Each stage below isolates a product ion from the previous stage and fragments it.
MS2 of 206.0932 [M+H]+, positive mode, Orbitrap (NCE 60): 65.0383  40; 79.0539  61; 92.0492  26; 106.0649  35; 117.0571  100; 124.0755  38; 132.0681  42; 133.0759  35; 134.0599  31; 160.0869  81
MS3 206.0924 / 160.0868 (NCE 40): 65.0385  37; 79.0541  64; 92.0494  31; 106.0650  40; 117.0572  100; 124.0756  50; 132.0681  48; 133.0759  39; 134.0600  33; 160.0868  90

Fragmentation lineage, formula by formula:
C10H12N3O2+, minus CH2O2 gives C9H10N3+
{"formula": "C10H11N3O2", "smiles": "Cc1cnc2c(c1)c(C)nn2CC(=O)O"}
